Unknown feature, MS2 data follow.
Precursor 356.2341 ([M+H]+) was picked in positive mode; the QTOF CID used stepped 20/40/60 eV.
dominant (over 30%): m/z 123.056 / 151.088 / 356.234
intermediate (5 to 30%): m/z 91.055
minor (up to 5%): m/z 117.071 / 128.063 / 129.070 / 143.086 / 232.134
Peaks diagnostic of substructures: 91.055 = benzyl/tropylium
Elemental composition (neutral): C21H29N3O2
Structure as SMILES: CCn1nc(C)c(C(=O)N2CCC(CO)(Cc3ccccc3)CC2)c1C
